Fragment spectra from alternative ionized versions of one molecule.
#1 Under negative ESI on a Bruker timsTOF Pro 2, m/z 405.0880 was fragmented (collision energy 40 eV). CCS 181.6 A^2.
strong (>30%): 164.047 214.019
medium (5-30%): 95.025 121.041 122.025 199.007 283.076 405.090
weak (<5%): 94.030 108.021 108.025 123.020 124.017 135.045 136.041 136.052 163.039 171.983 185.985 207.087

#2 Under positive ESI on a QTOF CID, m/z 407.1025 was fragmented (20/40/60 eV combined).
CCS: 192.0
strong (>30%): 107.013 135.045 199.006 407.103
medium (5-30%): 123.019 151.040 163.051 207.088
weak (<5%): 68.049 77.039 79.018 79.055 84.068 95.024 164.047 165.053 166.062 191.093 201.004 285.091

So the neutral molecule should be 406.0953 from 405.0880 as [M-H]-; 406.0952 from 407.1025 as [M+H]+.
formula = C17H18N4O6S
fragments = from the [M+H]+ precursor, 207.088 C9H11N4O2+; 199.006 C8H7O4S+; 135.045 C8H7O2+; 123.019 C5H3N2O2+; 107.013 C6H3O2+
smiles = O=C(c1ccc(=O)[nH]n1)N1CCN(S(=O)(=O)c2ccc3c(c2)OCCO3)CC1
name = 6-[4-(2,3-dihydro-1,4-benzodioxine-6-sulfonyl)piperazine-1-carbonyl]-2,3-dihydropyridazin-3-one
